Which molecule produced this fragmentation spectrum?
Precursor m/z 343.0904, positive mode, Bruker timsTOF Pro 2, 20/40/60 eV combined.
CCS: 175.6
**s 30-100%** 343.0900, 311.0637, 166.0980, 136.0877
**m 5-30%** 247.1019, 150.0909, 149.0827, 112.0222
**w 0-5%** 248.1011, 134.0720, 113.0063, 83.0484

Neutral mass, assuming [M+H]+: 343.0904 - 1.0073 = 342.0831 Da.
Elemental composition C13H18N4O3S2 (+3.2 ppm, RDBE 7), picked from 104 formulas within 10 ppm.
Fragments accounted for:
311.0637 C12H15N4O2S2+, loss of methanol (CH4O)
166.0980 C8H12N3O+, loss of C5H7NO2S2
149.0827 C7H9N4+, loss of C6H10O3S2
136.0877 C7H10N3+, loss of C6H9NO3S2
134.0720 C7H8N3+, loss of C6H11NO3S2
Suggested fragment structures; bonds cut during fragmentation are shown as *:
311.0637 *Cc1nc2n(n1)CCCC2NS(=O)(=O)c1ccc(C)s1
166.0980 *C1CCCn2nc(COC)nc21
149.0827 *Cc1nc2n(n1)CCCC2N*
136.0877 *Cc1nc2n(n1)CCCC2*
The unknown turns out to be N-[2-(methoxymethyl)-5H,6H,7H,8H-[1,2,4]triazolo[1,5-a]pyridin-8-yl]-5-methylthiophene-2-sulfonamide; its formula is C13H18N4O3S2 and its SMILES is COCc1nc2n(n1)CCCC2NS(=O)(=O)c1ccc(C)s1.
